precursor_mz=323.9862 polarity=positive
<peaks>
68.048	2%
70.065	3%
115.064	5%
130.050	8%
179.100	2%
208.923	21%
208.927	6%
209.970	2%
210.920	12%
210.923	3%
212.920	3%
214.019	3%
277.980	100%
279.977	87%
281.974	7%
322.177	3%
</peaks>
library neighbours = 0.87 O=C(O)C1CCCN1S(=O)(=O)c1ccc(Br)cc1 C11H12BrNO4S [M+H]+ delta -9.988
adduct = [M+H]+
formula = C11H11Cl2NO4S
neutral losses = CH2O2 (formic acid (or H2O + CO)) to 277.980
smiles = C=CCN(CC(=O)O)S(=O)(=O)c1cccc(Cl)c1Cl
instrument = Bruker timsTOF Pro 2
collision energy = 20 eV
ccs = 169.4
